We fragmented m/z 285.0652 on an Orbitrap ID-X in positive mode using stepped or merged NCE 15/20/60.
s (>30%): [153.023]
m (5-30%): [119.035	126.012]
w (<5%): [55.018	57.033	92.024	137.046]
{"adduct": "[M+H]+", "formula": "C10H12N4O4S", "precursor_ion": "C10H13N4O4S+", "smiles": "OCC1OC(n2cnc3c(=S)nc[nH]c32)C(O)C1O", "name": "(2R,3S,4R,5R)-2-(hydroxymethyl)-5-(6-sulfanylpurin-9-yl)oxolane-3,4-diol"}
